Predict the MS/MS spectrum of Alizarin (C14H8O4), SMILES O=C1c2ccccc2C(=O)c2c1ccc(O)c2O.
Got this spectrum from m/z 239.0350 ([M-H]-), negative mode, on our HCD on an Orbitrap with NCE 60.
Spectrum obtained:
210.032/100 (C13H6O3-),
211.040/37 (C13H7O3-),
167.050/26 (C12H7O-),
239.035/21 (C14H7O4-),
155.050/10,
183.045/9 (C12H7O2-),
101.039/7,
238.027/7,
127.055/6,
195.044/5 (C13H7O2-)
